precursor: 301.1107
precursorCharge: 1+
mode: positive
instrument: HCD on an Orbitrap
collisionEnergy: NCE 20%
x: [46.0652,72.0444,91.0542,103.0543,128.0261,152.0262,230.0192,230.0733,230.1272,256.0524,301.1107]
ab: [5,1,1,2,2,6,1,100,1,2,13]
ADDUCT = [M+H]+
FORMULA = C17H17ClN2O
SMILES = CCN=C1Nc2ccc(Cl)cc2C(C)(c2ccccc2)O1
